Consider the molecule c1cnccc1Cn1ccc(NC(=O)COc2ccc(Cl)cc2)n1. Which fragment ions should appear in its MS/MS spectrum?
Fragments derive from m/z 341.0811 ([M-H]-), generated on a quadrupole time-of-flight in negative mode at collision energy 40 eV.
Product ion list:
108.021|22, 126.996|999, 190.018|286, 191.026|234
Collision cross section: 188.5
